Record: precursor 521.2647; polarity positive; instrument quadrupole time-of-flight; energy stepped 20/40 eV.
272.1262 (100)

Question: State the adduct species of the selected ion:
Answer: [2M+Na]+
Question: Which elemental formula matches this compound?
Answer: C14H19NO3
